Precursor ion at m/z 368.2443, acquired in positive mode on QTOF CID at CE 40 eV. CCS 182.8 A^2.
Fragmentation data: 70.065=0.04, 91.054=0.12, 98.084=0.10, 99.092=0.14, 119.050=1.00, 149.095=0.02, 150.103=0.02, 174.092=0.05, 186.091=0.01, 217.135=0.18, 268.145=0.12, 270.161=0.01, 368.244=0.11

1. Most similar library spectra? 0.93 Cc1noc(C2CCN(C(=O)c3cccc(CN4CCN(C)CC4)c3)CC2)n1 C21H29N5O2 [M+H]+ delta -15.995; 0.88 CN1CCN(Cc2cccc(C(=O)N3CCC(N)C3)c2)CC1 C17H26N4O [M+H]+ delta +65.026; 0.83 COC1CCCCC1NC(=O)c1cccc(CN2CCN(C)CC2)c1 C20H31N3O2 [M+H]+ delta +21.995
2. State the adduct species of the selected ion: [M+H]+
3. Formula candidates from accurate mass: C17H34FNO6 (0.0 ppm), C21H29N5O (-0.5 ppm), C18H30FN5O2 (-3.6 ppm), C16H35FN3O3P (-8.1 ppm), C18H32F3NO3 (+9.8 ppm); 24 CHNOPSFCl formulas within 10 ppm
4. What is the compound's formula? C21H29N5O
5. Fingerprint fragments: 91.054 = benzyl/tropylium
6. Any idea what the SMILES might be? CN1CCN(Cc2cccc(C(=O)N3CCCC(c4ccn[nH]4)C3)c2)CC1
